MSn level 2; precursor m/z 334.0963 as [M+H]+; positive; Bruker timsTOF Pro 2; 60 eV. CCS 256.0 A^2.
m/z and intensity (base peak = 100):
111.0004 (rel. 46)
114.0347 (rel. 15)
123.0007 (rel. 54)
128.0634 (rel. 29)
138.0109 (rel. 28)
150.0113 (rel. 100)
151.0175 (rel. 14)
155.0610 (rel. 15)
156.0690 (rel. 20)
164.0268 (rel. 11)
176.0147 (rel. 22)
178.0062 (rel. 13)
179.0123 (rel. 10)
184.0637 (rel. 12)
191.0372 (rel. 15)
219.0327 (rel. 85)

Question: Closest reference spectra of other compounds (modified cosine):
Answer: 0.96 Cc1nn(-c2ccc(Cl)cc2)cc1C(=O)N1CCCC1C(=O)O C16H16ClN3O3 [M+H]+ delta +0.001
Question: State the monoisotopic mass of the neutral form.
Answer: 333.0880
Question: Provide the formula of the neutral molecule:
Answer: C16H16ClN3O3
Question: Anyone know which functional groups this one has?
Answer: carboxylic acid, amide, benzene ring, pyrrolidine, pyrazole, aryl chloride
Question: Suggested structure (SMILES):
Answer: Cc1nn(-c2ccc(Cl)cc2)cc1C(=O)N1CCC(C(=O)O)C1
